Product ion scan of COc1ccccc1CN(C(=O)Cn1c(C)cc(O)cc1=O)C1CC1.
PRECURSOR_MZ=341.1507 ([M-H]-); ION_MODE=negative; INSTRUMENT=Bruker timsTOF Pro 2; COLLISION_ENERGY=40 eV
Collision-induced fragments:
1) 92.0509 <0.11> <C6H6N->
2) 94.0301 <0.06> <C5H4NO->
3) 95.0145 <0.05> <C5H3O2->
4) 96.0465 <0.14> <C5H6NO->
5) 120.0453 <0.16> <C7H6NO->
6) 121.0287 <0.03> <C7H5O2->
7) 122.0246 <0.10> <C6H4NO2->
8) 124.0401 <0.06> <C6H6NO2->
9) 136.0403 <1.00> <C7H6NO2->
10) 149.0110 <0.05> <C7H3NO3->
11) 164.0353 <0.95> <C8H6NO3->
12) 203.0828 <0.03> <C11H11N2O2->
